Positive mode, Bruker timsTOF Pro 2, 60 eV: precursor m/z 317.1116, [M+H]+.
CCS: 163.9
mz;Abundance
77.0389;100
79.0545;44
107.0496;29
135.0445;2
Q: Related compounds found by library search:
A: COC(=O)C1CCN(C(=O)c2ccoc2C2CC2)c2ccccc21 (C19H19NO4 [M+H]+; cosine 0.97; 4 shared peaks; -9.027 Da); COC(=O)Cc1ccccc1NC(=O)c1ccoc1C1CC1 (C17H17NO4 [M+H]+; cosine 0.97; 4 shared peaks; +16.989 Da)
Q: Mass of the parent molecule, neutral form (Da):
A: 316.1035
Q: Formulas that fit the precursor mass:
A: C7H15F3N8OS (+0.5 ppm), C11H17ClN6O3 (-2.3 ppm), C14H15F3N2O3 (+2.7 ppm), C12H17F5N2S (+3.4 ppm), C13H26Cl2O2S (+4.0 ppm); 60 CHNOPSFCl formulas within 10 ppm
Q: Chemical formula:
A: C14H15F3N2O3
Q: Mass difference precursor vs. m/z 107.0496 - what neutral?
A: C7H9F3N2O2
Q: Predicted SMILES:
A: NC(=O)C1CN(C(=O)c2ccoc2C2CC2)CC1C(F)(F)F
